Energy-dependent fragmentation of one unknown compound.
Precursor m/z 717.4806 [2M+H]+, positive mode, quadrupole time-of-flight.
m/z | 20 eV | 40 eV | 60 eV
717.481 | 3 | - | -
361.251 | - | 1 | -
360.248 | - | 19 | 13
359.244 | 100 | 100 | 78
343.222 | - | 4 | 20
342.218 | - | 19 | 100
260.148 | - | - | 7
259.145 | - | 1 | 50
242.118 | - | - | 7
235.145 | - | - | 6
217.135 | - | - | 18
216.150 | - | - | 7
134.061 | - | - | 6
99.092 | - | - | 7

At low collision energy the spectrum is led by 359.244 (C20H31N4O2+); at high energy, 342.218 (C20H28N3O2+) takes over.
Major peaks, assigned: 359.244 C20H31N4O2+; 342.218 C20H28N3O2+; 259.145 C15H19N2O2+; 217.135 C13H17N2O+. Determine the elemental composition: C20H30N4O2. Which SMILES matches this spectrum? CN1CCN(Cc2ccc(C(=O)NC3CCCCC3C(N)=O)cc2)CC1.
